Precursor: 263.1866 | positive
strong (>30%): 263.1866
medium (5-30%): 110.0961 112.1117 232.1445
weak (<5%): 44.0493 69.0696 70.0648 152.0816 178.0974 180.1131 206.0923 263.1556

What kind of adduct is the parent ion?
[M+H]+
Which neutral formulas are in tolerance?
C14H22N4O (-0.1 ppm), C14H30S2 (+1.6 ppm), C11H23FN4O2 (-4.5 ppm), C13H26O5 (+5.0 ppm)
What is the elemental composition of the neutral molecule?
C14H22N4O
Assign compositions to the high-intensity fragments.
232.1445 C13H18N3O+, 112.1117 C7H14N+, 110.0961 C7H12N+
Neutral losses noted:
CH5N (methylamine) to 232.1445
What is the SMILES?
CC1CC(NC(=O)c2ccnc(CN)c2)CCN1C
Which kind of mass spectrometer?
Orbitrap ID-X
Which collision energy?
NCE 20
